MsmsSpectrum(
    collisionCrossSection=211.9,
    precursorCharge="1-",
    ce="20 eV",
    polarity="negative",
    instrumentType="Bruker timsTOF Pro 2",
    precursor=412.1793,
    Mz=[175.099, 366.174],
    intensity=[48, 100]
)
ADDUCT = [M+HCOO]-
CANDIDATE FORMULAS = C20H22FN5O (+0.7 ppm), C23H21N5 (+3.8 ppm), C19H27ClFN3O (-4.3 ppm), C12H23F2N7O4 (+8.5 ppm); 49 CHNOPSFCl formulas within 10 ppm
FORMULA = C20H22FN5O
FRAGMENTS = 366.174 C20H21FN5O-; 175.099 C9H11N4-
SMILES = CC(C)n1ncc2cc(NC(=O)NC3CC(c4ccc(F)cc4)C3)cnc21
